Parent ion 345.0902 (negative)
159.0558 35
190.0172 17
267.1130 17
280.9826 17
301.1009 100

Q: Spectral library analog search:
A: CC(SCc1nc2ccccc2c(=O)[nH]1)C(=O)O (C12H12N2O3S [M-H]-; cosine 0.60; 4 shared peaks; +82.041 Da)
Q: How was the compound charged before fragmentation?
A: [M-H]-
Q: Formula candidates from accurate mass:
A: C10H15FN8O3S (+0.8 ppm), C18H19O5P (+1.3 ppm), C15H20FO6P (-2.0 ppm), C9H16F6N2O5 (+3.3 ppm), C17H18N2O4S (-3.6 ppm); 47 CHNOPSFCl formulas within 5 ppm
Q: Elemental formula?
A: C17H18N2O4S
Q: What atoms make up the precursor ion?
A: C17H17N2O4S-
Q: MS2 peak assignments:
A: 301.1009 C16H17N2O2S-
Q: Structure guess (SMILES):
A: c1(NC(=O)c2cccc(CC(=O)O)c2)ncc(CC2CCCO2)s1
Q: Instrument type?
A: Orbitrap ID-X
Q: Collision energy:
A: merged NCE 20/30/60
